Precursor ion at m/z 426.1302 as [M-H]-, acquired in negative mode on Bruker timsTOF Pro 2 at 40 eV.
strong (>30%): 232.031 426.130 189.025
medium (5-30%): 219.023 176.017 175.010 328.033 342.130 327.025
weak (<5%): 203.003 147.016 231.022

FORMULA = C22H25N3O2S2
FRAGMENTS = 232.031 C11H8N2O2S-, 219.023 C10H7N2O2S-, 189.025 C10H7NOS-
SMILES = CC1CCN(C(CNC(=O)c2ccc(-c3cccs3)[nH]c2=O)c2cccs2)CC1
